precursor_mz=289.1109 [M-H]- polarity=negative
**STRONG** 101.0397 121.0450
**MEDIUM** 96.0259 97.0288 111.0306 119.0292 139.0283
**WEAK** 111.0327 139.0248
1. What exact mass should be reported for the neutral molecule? 290.1179
2. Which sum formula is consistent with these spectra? C14H15FN4O2
3. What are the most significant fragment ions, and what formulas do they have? 121.0450 C8H6F-; 119.0292 C8H4F-; 111.0306 C3H3N4O-; 101.0397 C8H5-
4. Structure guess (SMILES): O=C(NCc1n[nH]c(=O)[nH]1)C1(c2cccc(F)c2)CCC1
5. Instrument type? Bruker timsTOF Pro 2
6. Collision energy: 60 eV
7. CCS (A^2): 172.8
